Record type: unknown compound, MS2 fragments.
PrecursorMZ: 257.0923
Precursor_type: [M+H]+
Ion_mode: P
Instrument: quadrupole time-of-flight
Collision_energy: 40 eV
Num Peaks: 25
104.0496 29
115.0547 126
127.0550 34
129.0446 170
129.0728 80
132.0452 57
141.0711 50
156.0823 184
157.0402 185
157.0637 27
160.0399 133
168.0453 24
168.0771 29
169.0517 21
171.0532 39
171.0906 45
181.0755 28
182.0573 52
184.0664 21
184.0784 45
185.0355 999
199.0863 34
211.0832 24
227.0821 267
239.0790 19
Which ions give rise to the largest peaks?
227.0821 C13H11N2O2+; 199.0863 C12H11N2O+; 185.0355 C10H5N2O2+; 171.0906 C11H11N2+; 157.0402 C9H5N2O+
Neutral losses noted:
CH2O (formaldehyde) to 227.0821
Identify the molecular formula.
C14H12N2O3
Which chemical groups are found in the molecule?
benzene ring; furan
Structure, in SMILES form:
c1ccc2oc(-c3noc(C4CCOC4)n3)cc2c1
